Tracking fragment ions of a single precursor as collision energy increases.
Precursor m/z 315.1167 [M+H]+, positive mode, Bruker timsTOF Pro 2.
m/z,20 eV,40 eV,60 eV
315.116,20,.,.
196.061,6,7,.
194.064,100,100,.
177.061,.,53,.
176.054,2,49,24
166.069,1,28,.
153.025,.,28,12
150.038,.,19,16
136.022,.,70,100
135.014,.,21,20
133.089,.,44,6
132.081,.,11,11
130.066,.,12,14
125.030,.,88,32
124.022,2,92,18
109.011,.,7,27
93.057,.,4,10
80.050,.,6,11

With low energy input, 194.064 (C10H12NOS+) is the prominent product ion; with high energy input, 136.022 (C7H6NS+) is.
FRAGMENTS: 194.064 C10H12NOS+, 177.061 C10H11NS+, 176.054 C10H10NS+, 166.069 C9H12NS+, 153.025 C7H7NOS+, 150.038 C8H8NS+, 136.022 C7H6NS+, 135.014 C7H5NS+
FORMULA: C17H18N2O2S
SMILES: O=C(CN1CCCS(=O)c2ccccc21)Nc1ccccc1
